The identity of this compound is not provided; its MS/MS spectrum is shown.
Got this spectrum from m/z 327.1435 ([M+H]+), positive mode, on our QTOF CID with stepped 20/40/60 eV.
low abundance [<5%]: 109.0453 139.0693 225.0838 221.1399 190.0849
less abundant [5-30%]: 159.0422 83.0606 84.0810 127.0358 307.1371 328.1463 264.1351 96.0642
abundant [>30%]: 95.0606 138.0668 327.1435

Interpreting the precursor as [M+H]+ gives M = 327.1435 - 1.0073, i.e. 326.1362 Da.
10 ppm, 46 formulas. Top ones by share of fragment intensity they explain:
C10H15FN10O2 -0.4 ppm, 93%
C15H17F3N4O +2.4 ppm, 95%
C10H20F2N6O2S +7.9 ppm, 94%
Since C15H17F3N4O explains more fragment intensity than any rival, it was chosen (+2.4 ppm, RDBE 8).
Observed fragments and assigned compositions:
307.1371 C15H17F2N4O+, loss of hydrogen fluoride (FH)
159.0422 C8H6F3+, loss of C7H12N4O
138.0668 C6H8N3O+, loss of C9H10F3N
127.0358 C7H5F2+, loss of C8H13FN4O
109.0453 C7H6F+, loss of C8H12F2N4O
95.0606 C5H7N2+, loss of C10H11F3N2O
83.0606 C4H7N2+, loss of C11H11F3N2O
Which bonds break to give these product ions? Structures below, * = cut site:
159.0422 *Cc1ccc(C(F)(F)F)cc1
138.0668 *C(=O)NCc1cnn(C)c1
95.0606 *Cc1cnn(C)c1
83.0606 *c1cnn(C)c1
Annotated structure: 1-methyl-3-[(1-methyl-1H-pyrazol-4-yl)methyl]-1-{[4-(trifluoromethyl)phenyl]methyl}urea (C15H17F3N4O), CN(Cc1ccc(C(F)(F)F)cc1)C(=O)NCc1cnn(C)c1
